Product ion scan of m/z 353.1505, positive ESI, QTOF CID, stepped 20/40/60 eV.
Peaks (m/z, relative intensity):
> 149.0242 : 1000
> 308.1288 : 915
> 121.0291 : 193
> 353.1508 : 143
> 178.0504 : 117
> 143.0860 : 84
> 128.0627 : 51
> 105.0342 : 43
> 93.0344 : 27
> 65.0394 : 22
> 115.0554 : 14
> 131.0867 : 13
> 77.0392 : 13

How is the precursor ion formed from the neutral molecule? [M+H]+. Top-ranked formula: C20H20N2O4. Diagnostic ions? 105.0342 = benzoyl. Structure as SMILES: NC(=O)C1(c2ccccc2)CCN(C(=O)c2ccc(C(=O)O)cc2)CC1.
